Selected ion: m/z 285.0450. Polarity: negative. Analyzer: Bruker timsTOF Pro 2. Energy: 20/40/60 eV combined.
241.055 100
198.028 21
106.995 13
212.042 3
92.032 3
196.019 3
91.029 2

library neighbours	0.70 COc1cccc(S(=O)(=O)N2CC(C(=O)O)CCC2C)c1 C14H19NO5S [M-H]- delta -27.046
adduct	[M-H]-
formula	C13H10N4O2S
precursor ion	C13H9N4O2S-
fragments	241.055 C12H9N4S-
neutral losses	CO2 (carbon dioxide) to 241.055
groups	carboxylic acid; benzene ring; thiazole
name	2-[2-(1-methyl-1H-1,2,3-triazol-5-yl)ethenyl]-1,3-benzothiazole-6-carboxylic acid
smiles	Cn1nncc1C=Cc1nc2ccc(C(=O)O)cc2s1
